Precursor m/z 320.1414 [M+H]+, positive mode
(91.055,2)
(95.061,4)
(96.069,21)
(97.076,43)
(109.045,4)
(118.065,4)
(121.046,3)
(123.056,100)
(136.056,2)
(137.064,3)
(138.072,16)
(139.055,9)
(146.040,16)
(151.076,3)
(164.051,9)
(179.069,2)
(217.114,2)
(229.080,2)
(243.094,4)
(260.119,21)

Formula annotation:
C16H18FN3O3
Write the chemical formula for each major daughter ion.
260.119 C14H15FN3O+, 164.051 C9H7FNO+, 146.040 C9H5FN+, 139.055 C8H8FO+, 138.072 C8H9FN+, 109.045 C7H6F+, 97.076 C5H9N2+, 96.069 C5H8N2+
Are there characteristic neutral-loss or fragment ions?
109.045 = fluorobenzyl
Can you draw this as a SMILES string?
COC(=O)C(Cc1ccc(F)cc1)NC(=O)c1cnn(C)c1C
Which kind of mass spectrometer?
Bruker timsTOF Pro 2
Which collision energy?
40 eV
CCS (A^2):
178.8
